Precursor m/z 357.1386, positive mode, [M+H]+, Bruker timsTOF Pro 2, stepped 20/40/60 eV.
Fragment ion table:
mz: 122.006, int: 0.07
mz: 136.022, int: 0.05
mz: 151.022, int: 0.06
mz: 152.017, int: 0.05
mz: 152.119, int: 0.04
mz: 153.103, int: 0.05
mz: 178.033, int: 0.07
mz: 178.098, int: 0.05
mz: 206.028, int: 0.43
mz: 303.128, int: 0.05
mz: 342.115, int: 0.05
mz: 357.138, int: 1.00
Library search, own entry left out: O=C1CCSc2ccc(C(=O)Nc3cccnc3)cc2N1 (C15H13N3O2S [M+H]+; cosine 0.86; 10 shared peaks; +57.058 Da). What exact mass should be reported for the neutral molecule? 356.1307. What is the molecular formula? C18H20N4O2S. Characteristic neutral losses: CH3 (a methyl radical) to 342.115. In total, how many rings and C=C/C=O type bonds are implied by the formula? 11. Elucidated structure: CC(C)(C)c1ncc(NC(=O)c2ccc3c(c2)NC(=O)CCS3)cn1.
